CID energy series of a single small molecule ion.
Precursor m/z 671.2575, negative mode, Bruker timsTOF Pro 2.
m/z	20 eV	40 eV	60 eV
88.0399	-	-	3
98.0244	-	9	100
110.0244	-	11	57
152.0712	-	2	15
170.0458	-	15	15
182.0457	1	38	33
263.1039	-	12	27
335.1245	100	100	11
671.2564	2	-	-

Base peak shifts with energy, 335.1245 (C16H19N2O6-) first, then 98.0244 (C4H4NO2-) at the top of the ramp.
adduct: [2M-H]-
fragments: 335.1245 C16H19N2O6-, 263.1039 C13H15N2O4-, 182.0457 C8H8NO4-, 170.0458 C7H8NO4-, 152.0712 C8H10NO2-, 110.0244 C5H4NO2-, 98.0244 C4H4NO2-
formula: C16H20N2O6
smiles: COc1cc(OC)cc(N2CC(C(=O)NCCC(=O)O)CC2=O)c1
